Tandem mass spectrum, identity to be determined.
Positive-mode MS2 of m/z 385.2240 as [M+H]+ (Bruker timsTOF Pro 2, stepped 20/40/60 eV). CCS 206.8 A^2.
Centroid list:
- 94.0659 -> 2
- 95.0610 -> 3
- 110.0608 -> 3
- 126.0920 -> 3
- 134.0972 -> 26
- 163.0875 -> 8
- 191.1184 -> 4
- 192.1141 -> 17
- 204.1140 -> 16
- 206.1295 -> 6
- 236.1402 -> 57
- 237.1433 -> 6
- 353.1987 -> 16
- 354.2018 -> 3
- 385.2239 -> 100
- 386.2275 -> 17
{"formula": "C21H28N4O3", "smiles": "CCc1cccc(NC(=O)CN2CCC(OC)(c3nc(C4CC4)no3)CC2)c1"}
